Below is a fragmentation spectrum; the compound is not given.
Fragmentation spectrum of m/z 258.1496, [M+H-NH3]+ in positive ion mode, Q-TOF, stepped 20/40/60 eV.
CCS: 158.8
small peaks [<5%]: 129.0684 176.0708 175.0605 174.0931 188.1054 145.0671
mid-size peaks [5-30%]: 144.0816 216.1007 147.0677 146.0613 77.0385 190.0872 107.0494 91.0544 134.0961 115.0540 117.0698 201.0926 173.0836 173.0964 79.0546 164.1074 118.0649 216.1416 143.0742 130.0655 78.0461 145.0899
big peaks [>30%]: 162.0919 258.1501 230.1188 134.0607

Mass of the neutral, [M+H-NH3]+ basis: 258.1496 + 16.0193 = 274.1689 Da
Within 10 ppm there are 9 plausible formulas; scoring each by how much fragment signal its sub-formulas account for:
C9H22N8S +0.2 ppm, 74%
C16H22N2O2 +2.7 ppm, 97%
C11H23ClN6 +5.8 ppm, 75%
C9H19FN8O +8.3 ppm, 80%
The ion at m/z 145.0671 discriminates the candidates: C16H22N2O2 gives C10H9O+, while C9H19FN8O offers no subformula.
Consensus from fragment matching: C16H22N2O2 (+2.7 ppm error, RDBE 7).
With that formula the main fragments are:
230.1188 C14H16NO2+, loss of ethylene (C2H4)
190.0872 C11H12NO2+, loss of C5H8
162.0919 C10H12NO+, loss of C6H8O
147.0677 C9H9NO+, loss of C7H11O
146.0613 C9H8NO+, loss of C7H12O
144.0816 C10H10N+, loss of C6H10O2
134.0607 C8H8NO+, loss of C8H12O
107.0494 C7H7O+, loss of C9H13NO
77.0385 C6H5+, loss of C10H15NO2; phenyl
Observed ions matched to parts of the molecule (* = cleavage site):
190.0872 *C(=O)N1CC(C)Oc2cc(C)ccc21
162.0919 *N1CC(C)Oc2cc(C)ccc21
107.0494 *Oc1cc(C)ccc1*
The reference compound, Cc1ccc2c(c1)OC(C)CN2C(=O)CC1(N)CCC1, has the formula C16H22N2O2.
